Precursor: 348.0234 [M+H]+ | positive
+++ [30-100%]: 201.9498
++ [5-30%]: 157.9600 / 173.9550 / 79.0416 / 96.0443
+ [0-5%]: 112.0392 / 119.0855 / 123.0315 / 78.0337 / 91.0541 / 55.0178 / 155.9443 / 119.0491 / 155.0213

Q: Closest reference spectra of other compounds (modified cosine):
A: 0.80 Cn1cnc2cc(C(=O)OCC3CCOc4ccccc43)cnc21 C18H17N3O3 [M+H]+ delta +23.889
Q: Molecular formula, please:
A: C16H14BrNO3
Q: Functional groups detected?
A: ester; ketone; benzene ring; pyridine; aryl bromide
Q: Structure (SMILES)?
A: Cc1ccc(C(=O)C(C)OC(=O)c2ccc(Br)cn2)cc1
Q: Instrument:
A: Orbitrap ID-X
Q: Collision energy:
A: NCE 60
